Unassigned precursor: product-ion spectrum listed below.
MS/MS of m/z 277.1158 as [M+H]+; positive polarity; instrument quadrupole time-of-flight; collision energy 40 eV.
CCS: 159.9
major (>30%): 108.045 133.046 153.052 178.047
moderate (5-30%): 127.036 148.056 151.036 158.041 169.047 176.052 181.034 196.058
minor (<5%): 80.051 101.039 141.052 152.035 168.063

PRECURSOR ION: C15H15F2N2O+
FORMULA: C15H14F2N2O
GROUPS: amide; benzene ring; aryl fluoride
SMILES: Cc1[nH]ccc1C(=O)N1CCc2c(F)ccc(F)c2C1
